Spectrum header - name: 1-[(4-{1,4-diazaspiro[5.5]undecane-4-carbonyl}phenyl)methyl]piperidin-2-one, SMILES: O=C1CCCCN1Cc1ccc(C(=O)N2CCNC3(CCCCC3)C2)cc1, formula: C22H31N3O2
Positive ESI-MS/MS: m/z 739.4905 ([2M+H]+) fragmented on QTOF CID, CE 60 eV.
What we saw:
abundant: 259.144 [C15H19N2O2+]	370.250 [C22H32N3O2+]
less abundant: 216.102 [C13H14NO2+]	276.170 [C15H22N3O2+]	353.222 [C22H29N2O2+]
low abundance: 327.208 [C20H27N2O2+]
